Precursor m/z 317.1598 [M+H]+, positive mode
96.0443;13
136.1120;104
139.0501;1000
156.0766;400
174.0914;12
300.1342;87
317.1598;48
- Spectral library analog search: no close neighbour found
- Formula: C16H20N4O3
- Precursor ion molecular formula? C16H21N4O3+
- Structure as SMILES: CCc1ccc(NC(=O)NCc2cn(C)c(=O)[nH]c2=O)cc1C
- Instrument: Orbitrap ID-X
- Energy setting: NCE 15%
